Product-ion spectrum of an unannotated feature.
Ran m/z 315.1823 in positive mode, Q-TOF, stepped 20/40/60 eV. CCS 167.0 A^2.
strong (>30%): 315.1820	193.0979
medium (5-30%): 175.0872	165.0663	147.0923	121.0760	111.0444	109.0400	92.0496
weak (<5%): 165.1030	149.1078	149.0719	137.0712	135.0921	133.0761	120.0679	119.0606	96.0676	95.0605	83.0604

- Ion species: [M+H]+
- Which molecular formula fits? C17H22N4O2
- Which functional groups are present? amide, pyridine, imidazole
- Which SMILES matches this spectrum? CN(Cc1cccnc1)C(=O)C1CCCOC1c1nccn1C
